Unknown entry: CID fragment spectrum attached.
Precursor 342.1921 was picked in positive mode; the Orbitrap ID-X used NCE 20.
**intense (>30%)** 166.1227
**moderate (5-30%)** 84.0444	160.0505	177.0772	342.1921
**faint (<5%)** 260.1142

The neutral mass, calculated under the [M+H]+ assumption, is 342.1921 - 1.0073 = 341.1848 Da.
Filtering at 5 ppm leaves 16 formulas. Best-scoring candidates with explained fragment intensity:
C18H31NOS2 +0.3 ppm, 88%
C18H23N5O2 -1.0 ppm, 100%
C9H25FN9O2P -1.4 ppm, 80%
C15H24FN5O3 -4.4 ppm, 85%
Fragment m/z 160.0505 (C8H6N3O+) is derivable from C18H23N5O2 only; C18H31NOS2 lacks the atoms for it.
Preferred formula C18H23N5O2 -- -1.0 ppm, RDBE 10, strongest fragment support.
The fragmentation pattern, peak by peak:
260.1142 C12H14N5O2+, loss of C6H10
177.0772 C8H9N4O+, loss of C10H15NO
166.1227 C10H16NO+, loss of C8H8N4O
160.0505 C8H6N3O+, loss of C10H18N2O
84.0444 C4H6NO+, loss of C14H18N4O
We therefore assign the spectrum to c12cc(C(=O)NC3CC(=O)N(C4CCCCC4)C3)ccc1n(C)nn2, a compound of formula C18H23N5O2.
